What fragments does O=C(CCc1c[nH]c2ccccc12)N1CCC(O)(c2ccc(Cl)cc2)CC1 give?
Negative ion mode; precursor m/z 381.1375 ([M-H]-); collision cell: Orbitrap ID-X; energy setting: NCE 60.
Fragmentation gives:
41.9979 18 CNO-; 58.0291 100 C2H4NO-; 116.0496 5 C8H6N-; 142.0649 3 C10H8N-; 187.0861 7 C11H11N2O-
